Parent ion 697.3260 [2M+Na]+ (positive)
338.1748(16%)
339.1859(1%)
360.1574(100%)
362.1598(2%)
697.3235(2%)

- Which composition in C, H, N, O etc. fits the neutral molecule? C21H23NO3
- Label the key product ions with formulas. 360.1574 C21H23NNaO3+
- rdbe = 11
- MS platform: Bruker timsTOF Pro 2
- Energy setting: 20 eV
- Collision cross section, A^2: 256.0
